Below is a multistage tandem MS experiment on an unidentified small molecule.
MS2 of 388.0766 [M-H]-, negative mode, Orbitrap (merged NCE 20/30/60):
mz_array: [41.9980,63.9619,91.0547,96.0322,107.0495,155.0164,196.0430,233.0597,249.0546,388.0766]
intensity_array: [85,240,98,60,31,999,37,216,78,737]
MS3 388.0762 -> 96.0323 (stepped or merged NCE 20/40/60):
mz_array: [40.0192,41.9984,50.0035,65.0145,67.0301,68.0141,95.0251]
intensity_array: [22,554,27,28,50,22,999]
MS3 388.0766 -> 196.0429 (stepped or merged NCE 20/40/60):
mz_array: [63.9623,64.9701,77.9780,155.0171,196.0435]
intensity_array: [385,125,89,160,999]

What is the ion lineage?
C18H15FN3O4S- -(C14H11FNO3S)-> C4H4N2O-
Formula	C18H16FN3O4S
Smiles	Cc1ccc(S(=O)(=O)n2ccn(CC(=O)Nc3cccc(F)c3)c2=O)cc1
